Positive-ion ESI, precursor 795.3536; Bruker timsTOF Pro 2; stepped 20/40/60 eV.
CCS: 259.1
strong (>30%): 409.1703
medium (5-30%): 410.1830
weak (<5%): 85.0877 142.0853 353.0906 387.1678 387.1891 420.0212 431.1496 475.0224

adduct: [2M+Na]+
neutral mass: 386.1817
formula: C19H25F3N2O3
smiles: CC(CC(=O)N1CCC(N(C)CC(=O)O)CC1)c1ccccc1C(F)(F)F
